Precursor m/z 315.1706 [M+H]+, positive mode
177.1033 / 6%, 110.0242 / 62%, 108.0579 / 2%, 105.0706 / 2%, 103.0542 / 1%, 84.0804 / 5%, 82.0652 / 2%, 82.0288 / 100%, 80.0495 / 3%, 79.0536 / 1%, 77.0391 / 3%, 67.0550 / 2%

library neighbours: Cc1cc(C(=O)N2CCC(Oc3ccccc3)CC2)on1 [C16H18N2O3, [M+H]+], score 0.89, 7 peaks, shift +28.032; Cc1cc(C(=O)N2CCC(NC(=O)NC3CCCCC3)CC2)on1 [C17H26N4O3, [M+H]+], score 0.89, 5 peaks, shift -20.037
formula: C18H22N2O3
fragments: 177.1033 C10H13N2O+; 110.0242 C5H4NO2+; 84.0804 C5H10N+; 82.0288 C4H4NO+; 80.0495 C5H6N+
rdbe: 9
smiles: Cc1cc(C(=O)N2CCC(Oc3c(C)cccc3C)CC2)on1
name: 4-(2,6-dimethylphenoxy)-1-(3-methyl-1,2-oxazole-5-carbonyl)piperidine
instrument: Bruker timsTOF Pro 2
collision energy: 60 eV
ccs: 178.7
